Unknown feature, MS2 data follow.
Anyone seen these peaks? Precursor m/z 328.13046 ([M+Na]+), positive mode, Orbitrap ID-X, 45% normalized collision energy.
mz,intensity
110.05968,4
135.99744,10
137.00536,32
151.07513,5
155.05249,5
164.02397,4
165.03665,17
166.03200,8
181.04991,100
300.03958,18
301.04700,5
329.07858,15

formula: C20H19NO2
groups: ketone; benzene ring; pyridine
smiles: Cc1ccc2cccc(OCC(=O)c3ccc(C)c(C)c3)c2n1
name: 1-(3,4-dimethylphenyl)-2-[(2-methyl-8-quinolinyl)oxy]ethanone
